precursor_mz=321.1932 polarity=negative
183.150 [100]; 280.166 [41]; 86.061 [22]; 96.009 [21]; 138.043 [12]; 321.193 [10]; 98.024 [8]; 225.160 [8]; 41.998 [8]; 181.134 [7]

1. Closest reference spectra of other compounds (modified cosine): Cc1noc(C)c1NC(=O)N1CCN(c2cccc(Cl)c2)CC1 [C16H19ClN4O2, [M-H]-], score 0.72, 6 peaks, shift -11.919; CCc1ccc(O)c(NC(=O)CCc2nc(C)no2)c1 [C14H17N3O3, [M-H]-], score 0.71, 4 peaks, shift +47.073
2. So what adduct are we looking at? [M-H]-
3. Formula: C16H26N4O3
4. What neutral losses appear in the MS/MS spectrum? C2H3N (acetonitrile) to 280.166
5. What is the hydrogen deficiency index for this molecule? 6
6. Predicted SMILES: Cc1noc(C)c1NC(=O)N1CCCC(CNC(=O)C(C)C)C1
7. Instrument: Orbitrap ID-X
8. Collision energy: merged NCE 20/30/60
